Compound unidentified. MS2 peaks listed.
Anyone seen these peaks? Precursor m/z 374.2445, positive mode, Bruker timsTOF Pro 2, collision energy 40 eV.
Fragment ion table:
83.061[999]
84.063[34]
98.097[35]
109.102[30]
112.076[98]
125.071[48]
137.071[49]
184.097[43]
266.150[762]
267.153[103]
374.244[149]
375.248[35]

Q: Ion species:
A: [M+H]+
Q: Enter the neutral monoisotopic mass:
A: 373.2365
Q: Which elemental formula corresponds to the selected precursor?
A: C21H32N3O3+
Q: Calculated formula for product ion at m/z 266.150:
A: C13H20N3O3+
Q: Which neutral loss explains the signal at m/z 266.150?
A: C8H12
Q: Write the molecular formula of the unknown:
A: C21H31N3O3
Q: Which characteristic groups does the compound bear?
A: ester; lactam; imidazole
Q: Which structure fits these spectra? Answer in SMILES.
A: CCCN1C(=O)CCC(C(=O)OCC2CC3CCCC32)C1c1cncn1C
